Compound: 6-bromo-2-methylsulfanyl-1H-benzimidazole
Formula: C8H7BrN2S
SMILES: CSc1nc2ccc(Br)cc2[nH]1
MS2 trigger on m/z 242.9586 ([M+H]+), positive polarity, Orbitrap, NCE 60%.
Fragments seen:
[242.9588; 3 "C8H8BrN2S+" | 227.9353; 100 "C7H5BrN2S+" | 195.9631; 12 "C7H5BrN2+" | 164.0405; 7 "C8H8N2S+" | 163.0326; 6 "C8H7N2S+" | 149.0169; 71 "C7H5N2S+" | 131.0604; 18 | 122.0059; 14 | 105.0447; 8 | 90.0338; 2]
